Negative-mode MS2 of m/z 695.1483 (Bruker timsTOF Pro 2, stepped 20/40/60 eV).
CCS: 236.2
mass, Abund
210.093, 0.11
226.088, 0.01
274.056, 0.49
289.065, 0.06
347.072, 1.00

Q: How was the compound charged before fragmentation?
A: [2M-H]-
Q: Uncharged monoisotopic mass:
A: 348.0780
Q: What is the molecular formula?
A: C16H16N2O5S
Q: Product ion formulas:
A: 289.065 C14H13N2O3S-, 274.056 C14H12NO3S-, 210.093 C14H12NO-
Q: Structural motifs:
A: carboxylic acid; amide; sulfonamide; benzene ring
Q: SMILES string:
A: Cc1ccccc1C(=O)Nc1cccc(S(=O)(=O)NCC(=O)O)c1
